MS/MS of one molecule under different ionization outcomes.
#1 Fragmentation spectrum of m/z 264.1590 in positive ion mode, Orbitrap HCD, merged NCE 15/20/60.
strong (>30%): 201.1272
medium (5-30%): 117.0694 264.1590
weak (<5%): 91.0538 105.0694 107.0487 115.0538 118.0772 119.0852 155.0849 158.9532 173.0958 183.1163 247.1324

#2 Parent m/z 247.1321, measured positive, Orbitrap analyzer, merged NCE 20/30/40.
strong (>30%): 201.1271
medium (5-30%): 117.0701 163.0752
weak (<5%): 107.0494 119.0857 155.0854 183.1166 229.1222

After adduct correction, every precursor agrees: 246.1252 from 264.1590 as [M+NH4]+, 246.1248 from 247.1321 as [M+H]+.
{"formula": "C15H18O3", "fragments": "from the [M+NH4]+ precursor, 247.1324 C15H19O3+; 201.1272 C14H17O+; 118.0772 C9H10+; 117.0694 C9H9+; 107.0487 C7H7O+", "smiles": "c1cc(C(C)C(=O)O)ccc1CC1CCCC1=O", "name": "Loxoprofen"}
